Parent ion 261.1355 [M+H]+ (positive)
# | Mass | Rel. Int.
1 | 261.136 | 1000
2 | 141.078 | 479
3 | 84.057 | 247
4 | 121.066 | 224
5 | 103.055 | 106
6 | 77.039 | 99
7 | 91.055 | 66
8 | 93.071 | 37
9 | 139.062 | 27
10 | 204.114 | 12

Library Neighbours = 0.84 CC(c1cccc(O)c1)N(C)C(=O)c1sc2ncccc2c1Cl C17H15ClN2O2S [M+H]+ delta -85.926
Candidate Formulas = C10H17FN4O3 (-0.9 ppm), C13H16N4O2 (+3.5 ppm), C8H16F4N4O (+8.5 ppm), C12H20O6 (+8.6 ppm), C10H20N4O2S (-9.5 ppm); 12 CHNOPSFCl formulas within 10 ppm
Formula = C13H16N4O2
Fragments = 141.078 C5H9N4O+, 121.066 C8H9O+, 84.057 C3H6N3+
Diagnostic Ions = 91.055 = benzyl/tropylium, 77.039 = phenyl
Groups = amide; phenol; benzene ring
Smiles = CC(c1cccc(O)c1)N(C)C(=O)c1cnnn1C
Instrument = Bruker timsTOF Pro 2
Collision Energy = stepped 20/40/60 eV
